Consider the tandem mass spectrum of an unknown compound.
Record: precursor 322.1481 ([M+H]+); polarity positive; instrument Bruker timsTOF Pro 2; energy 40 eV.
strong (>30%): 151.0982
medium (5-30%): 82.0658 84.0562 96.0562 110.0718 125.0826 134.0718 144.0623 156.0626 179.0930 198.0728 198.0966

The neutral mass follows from [M+H]+ as 322.1481 - 1.0073 = 321.1408 Da.
Accurate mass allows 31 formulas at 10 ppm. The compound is C15H17F2N5O (+2.2 ppm, 9 rings plus double bonds).
Product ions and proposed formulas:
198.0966 C10H12F2N2+, loss of C5H6N3O
198.0728 C10H10F2NO+, loss of C5H8N4
179.0930 C8H11N4O+, loss of C7H7F2N
151.0982 C7H11N4+, loss of C8H7F2NO
125.0826 C5H9N4+, loss of C10H9F2NO
110.0718 C5H8N3+, loss of C10H10F2N2O
84.0562 C3H6N3+, loss of C12H12F2N2O
Cleaved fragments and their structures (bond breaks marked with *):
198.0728 *CC(*)C(=O)Nc1ccc(C(F)F)cc1
179.0930 *C(=O)C1Cn2c(C)nnc2CN1C
151.0982 *C1Cn2c(C)nnc2CN1C
125.0826 *N(C)Cc1nnc(C)n1*
The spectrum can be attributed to N-[4-(difluoromethyl)phenyl]-3,7-dimethyl-5H,6H,7H,8H-[1,2,4]triazolo[4,3-a]pyrazine-6-carboxamide, C15H17F2N5O, Cc1nnc2n1CC(C(=O)Nc1ccc(C(F)F)cc1)N(C)C2.
